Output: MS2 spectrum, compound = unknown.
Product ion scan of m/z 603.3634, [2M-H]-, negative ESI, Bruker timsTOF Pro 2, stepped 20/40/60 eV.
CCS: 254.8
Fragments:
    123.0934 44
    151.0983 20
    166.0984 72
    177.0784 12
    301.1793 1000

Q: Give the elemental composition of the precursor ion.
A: C30H43N12O2-
Q: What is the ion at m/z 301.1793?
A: C15H21N6O-
Q: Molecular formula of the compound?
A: C15H22N6O
Q: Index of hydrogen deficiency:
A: 8
Q: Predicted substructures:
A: amide, pyrazole
Q: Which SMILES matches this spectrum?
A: Cc1nnc2n1CC(NC(=O)c1cc(CC(C)C)n[nH]1)CC2
